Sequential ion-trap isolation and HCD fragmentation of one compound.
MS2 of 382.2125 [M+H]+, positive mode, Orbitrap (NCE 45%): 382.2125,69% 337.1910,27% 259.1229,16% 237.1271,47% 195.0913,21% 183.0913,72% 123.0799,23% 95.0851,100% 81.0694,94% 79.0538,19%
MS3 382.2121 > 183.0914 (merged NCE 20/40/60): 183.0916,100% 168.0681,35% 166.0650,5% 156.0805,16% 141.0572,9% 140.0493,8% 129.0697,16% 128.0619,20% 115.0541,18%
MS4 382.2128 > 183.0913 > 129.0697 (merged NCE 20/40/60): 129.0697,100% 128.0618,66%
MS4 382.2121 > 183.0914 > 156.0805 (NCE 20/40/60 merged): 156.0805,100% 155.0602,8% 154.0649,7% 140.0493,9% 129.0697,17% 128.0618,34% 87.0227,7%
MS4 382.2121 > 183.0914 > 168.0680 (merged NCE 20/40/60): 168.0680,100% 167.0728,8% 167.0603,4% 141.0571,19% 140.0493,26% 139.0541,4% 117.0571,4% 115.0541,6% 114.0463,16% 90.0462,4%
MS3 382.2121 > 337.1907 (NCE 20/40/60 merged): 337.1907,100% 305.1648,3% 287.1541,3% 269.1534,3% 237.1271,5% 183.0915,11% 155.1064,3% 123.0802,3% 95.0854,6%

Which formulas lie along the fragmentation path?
C22H28N3O3+ -(C10H17NO3)-> C12H11N2+ -(C2H2N2)-> C10H9+
C22H28N3O3+ -(C10H17NO3)-> C12H11N2+ -(CHN)-> C11H10N+
C22H28N3O3+ -(C10H17NO3)-> C12H11N2+ -(CH3)-> C11H8N2+
C22H28N3O3+ -(CH3NO)-> C21H25N2O2+
FORMULA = C22H27N3O3
SMILES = C1CC(c2ccc(-c3nc(C(N)=O)c(C)nc3C)cc2)CCC1CC(=O)OC
